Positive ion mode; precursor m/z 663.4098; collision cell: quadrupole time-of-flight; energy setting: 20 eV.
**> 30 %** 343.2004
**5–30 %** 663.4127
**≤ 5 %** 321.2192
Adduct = [2M+Na]+
Formula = C18H28N2O3
Precursor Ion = C36H56N4NaO6+
Rdbe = 6
